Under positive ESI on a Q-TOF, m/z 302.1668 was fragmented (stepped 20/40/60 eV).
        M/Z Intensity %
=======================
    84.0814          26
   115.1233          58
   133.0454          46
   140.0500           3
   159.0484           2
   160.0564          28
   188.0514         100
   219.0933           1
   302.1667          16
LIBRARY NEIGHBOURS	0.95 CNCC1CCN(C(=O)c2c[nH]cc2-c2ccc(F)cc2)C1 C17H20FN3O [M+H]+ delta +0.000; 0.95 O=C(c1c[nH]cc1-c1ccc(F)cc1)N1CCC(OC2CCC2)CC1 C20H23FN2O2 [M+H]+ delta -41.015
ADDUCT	[M+H]+
CANDIDATE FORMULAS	C9H22ClF2N7 (+0.6 ppm), C17H20FN3O (+1.6 ppm), C7H18F3N9O (+2.9 ppm), C9H24FN5O3S (+3.8 ppm), C14H24FN3OS (-9.6 ppm); 21 CHNOPSFCl formulas within 10 ppm
FORMULA	C17H20FN3O
PRECURSOR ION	C17H21FN3O+
FRAGMENTS	188.0514 C11H7FNO+; 160.0564 C10H7FN+; 115.1233 C6H15N2+
SMILES	c1cc(F)ccc1-c1c[nH]cc1C(=O)N1CCC(NC)CC1
NAME	1-[4-(4-fluorophenyl)-1H-pyrrole-3-carbonyl]-N-methylpiperidin-4-amine
